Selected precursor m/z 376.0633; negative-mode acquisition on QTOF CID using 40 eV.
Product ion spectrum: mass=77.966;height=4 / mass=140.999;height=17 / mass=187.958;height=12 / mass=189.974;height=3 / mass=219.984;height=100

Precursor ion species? [M-H]-
Monoisotopic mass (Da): 377.0700
Calculated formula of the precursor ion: C15H19ClNO6S-
Annotate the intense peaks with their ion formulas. 219.984 C7H7ClNO3S-, 187.958 C6H3ClNO2S-, 77.966 NO2S-
Label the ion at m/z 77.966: NO2S-
What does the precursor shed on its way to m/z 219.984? C8H12O3
Deduce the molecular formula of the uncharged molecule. C15H20ClNO6S
Calc. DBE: 6
Substructure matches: carboxylic acid; methoxy; sulfonamide; benzene ring; aryl chloride
Propose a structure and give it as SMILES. C1CC(C(CNS(=O)(=O)c2ccc(Cl)cc2OC)C(=O)O)CCO1
